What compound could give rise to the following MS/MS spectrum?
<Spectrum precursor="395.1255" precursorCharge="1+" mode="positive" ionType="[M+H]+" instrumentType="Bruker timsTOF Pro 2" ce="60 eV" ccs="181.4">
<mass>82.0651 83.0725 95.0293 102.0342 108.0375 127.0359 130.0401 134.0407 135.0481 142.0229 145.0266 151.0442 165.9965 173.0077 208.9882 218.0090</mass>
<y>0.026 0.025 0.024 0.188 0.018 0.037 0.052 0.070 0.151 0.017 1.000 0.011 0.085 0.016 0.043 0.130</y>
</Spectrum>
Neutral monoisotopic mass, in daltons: 394.1174
Major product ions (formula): 208.9882 C7H4F3O2S+, 145.0266 C7H4F3+, 127.0359 C7H5F2+
Composition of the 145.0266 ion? C7H4F3+
Interpret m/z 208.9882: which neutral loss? C9H18N2O2
Q: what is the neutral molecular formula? C16H21F3N2O4S
Double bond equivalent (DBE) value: 6
Substructures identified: carboxylic acid; tertiary amine; sulfonamide; benzene ring; piperidine; trifluoromethyl
Proposed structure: CCN(CC(=O)O)C1CCN(S(=O)(=O)c2ccccc2C(F)(F)F)CC1
